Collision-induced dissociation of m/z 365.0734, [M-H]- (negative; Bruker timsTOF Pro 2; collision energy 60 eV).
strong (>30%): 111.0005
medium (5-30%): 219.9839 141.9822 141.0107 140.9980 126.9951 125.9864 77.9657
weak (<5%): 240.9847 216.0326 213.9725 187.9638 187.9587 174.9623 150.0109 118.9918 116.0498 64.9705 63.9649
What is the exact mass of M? 366.0805. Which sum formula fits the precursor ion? C17H18ClN2O3S-. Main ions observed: 219.9839 C7H7ClNO3S-, 141.0107 C7H6ClO-, 126.9951 C6H4ClO-, 125.9864 C6H3ClO-, 116.0498 C8H6N-, 111.0005 C6H4Cl-, 77.9657 NO2S-. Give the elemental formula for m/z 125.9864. C6H3ClO-. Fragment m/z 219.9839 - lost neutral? C10H11N. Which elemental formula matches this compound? C17H19ClN2O3S. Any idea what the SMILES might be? COc1ccc(Cl)cc1S(=O)(=O)NC1CNCC1c1ccccc1.
